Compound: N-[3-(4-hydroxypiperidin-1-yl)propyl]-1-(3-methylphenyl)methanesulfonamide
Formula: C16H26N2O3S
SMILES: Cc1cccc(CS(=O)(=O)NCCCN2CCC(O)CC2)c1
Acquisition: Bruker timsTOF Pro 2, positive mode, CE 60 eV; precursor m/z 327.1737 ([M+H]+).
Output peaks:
strong (>30%): 105.0708 [C8H9+]
medium (5-30%): 77.0397 [C6H5+] 79.0557 [C6H7+] 103.0554 [C8H7+] 114.0924 [C6H12NO+]
